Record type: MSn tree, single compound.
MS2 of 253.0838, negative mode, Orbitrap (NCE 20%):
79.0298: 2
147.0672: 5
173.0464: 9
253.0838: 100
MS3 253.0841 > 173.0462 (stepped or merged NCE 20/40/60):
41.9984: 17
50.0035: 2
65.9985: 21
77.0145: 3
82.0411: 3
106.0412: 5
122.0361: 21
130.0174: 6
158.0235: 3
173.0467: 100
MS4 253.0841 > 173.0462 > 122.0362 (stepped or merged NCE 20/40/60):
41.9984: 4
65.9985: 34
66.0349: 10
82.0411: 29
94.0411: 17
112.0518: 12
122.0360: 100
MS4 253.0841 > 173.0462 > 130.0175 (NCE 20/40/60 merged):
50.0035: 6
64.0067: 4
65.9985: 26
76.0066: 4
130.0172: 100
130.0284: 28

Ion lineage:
C12H9N6O- -(C4H4N2)-> C8H5N4O- -(C3HN)-> C5H4N3O-
C12H9N6O- -(C4H4N2)-> C8H5N4O- -(CH3N2)-> C7H2N2O-
Precursor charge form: [M-H]-
Give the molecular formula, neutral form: C12H10N6O
Predicted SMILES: Cc1nc2ccc(NC(=O)c3cncnc3)cn2n1
